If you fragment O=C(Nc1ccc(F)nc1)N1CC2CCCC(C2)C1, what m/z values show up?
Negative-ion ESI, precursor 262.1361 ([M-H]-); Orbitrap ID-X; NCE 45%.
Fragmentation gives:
**up to 5%** 89.0141
**5 to 30%** 41.9981,65.9980
**over 30%** 111.0360,137.0152,262.1361
